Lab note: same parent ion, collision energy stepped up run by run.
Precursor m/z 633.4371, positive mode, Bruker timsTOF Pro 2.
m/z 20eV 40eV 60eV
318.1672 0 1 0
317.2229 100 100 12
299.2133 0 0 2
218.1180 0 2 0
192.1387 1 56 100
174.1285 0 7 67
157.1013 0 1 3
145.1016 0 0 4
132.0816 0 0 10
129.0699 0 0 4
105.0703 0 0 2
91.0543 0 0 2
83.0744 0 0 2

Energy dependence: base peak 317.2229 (C19H29N2O2+) at low CE -> 192.1387 (C12H18NO+) at high CE.
Q: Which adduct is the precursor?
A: [2M+H]+
Q: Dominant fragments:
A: 317.2229 C19H29N2O2+, 192.1387 C12H18NO+, 174.1285 C12H16N+
Q: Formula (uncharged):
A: C19H28N2O2
Q: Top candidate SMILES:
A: C1CC(CO)(c2ccccc2)CCN1C(=O)NC1CCCCC1
